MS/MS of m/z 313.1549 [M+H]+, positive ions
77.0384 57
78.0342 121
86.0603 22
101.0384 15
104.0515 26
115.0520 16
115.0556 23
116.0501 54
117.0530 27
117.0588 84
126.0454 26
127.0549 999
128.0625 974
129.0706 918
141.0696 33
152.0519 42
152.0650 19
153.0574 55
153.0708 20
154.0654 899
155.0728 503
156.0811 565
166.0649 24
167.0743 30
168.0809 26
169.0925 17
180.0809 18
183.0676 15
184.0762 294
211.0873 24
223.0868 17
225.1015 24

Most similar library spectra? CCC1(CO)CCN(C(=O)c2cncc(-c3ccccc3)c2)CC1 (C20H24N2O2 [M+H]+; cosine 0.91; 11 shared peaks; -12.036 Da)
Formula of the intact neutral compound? C18H20N2O3
What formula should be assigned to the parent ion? C18H21N2O3+
Main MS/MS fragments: 184.0762 C12H10NO+, 156.0811 C11H10N+, 155.0728 C11H9N+, 154.0654 C11H8N+, 78.0342 C5H4N+
Which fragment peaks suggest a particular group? 77.0384 = phenyl
Please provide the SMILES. c1ccc(-c2cncc(C(=O)N3CC(CO)OCC3C)c2)cc1
Which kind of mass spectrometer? Bruker timsTOF Pro 2
Energy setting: 60 eV
CCS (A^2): 178.0
